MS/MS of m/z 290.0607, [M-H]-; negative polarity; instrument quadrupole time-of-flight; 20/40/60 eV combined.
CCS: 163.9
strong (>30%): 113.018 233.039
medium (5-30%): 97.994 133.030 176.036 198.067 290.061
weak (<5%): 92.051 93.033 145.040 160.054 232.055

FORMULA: C13H13N3O3S
SMILES: Cc1csc(NC(=O)c2ccccc2OCC(N)=O)n1
